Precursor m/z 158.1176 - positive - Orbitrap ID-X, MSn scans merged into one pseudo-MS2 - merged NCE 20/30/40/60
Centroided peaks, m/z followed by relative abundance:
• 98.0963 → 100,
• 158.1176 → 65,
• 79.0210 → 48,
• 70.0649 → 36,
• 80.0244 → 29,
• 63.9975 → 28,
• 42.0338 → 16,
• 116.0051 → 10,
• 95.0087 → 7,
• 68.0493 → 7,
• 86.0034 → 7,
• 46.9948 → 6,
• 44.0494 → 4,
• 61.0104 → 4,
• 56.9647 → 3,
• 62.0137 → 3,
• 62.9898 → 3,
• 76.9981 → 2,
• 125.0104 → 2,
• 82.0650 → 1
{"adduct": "[M+H]+", "formula": "C8H15NO2", "precursor_ion": "C8H16NO2+", "fragments": "98.0963 C6H12N+, 70.0649 C4H8N+, 42.0338 C2H4N+", "smiles": "CN1CCCCC1CC(=O)O"}
